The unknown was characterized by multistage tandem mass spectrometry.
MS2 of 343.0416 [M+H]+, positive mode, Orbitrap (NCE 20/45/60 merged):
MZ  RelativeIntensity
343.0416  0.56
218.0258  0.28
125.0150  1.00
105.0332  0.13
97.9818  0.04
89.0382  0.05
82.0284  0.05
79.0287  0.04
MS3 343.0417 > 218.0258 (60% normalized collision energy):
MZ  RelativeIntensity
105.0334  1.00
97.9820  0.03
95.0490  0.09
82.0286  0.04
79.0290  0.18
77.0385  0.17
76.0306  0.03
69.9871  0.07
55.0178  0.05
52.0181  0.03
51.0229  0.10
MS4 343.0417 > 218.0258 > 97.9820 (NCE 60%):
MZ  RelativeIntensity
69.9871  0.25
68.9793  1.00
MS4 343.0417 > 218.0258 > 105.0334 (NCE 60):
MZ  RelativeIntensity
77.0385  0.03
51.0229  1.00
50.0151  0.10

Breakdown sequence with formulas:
C16H12ClN4OS+ -(C7H6Cl)-> C9H6N4OS+
Formula: C16H11ClN4OS
Smiles: c12ccc(-c3ccco3)nn1c(SCc1cccc(Cl)c1)nn2
